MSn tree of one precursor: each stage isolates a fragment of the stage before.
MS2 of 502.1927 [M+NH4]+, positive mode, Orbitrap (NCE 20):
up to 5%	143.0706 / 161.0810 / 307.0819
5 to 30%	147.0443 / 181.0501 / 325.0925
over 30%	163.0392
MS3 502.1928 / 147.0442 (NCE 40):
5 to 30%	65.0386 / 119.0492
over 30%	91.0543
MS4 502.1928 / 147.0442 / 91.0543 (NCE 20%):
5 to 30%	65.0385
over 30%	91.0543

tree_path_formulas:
C22H32NO12+, minus C13H25NO10 gives C9H7O2+, minus C2O2 gives C7H7+
Empirical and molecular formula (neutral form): C22H28O12
Compound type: Cinnamic acids and derivatives / Hydroxycinnamic acids and derivatives
In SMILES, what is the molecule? CC(COC1OC(COC(=O)C=Cc2ccc(O)c(O)c2)C(O)C(O)C1O)C1(O)COC(=O)C1
